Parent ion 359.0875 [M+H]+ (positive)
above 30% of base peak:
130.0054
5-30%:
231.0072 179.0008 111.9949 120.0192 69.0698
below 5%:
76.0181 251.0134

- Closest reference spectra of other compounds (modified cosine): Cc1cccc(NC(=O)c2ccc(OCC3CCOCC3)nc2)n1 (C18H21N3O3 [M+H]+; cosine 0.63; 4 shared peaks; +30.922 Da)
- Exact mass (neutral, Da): 358.0808
- Formulas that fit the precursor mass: C17H20ClFO3S (-1.0 ppm), C15H14ClF3N4O (-1.7 ppm), C26H14S (-3.9 ppm), C18H15FN2O3S (+4.1 ppm), C11H15F4N4O3P (-4.4 ppm); 70 CHNOPSFCl formulas within 5 ppm
- Which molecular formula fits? C15H14ClF3N4O
- Main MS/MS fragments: 231.0072 C10H4ClN4O+; 111.9949 C5H3ClN+; 76.0181 C5H2N+; 69.0698 C5H9+
- Degrees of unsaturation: 9
- Elucidated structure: O=C(NC1CCCC1)c1cnn(-c2ncccc2Cl)c1C(F)(F)F
- Instrument: Orbitrap ID-X
- Energy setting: 60% (normalized)
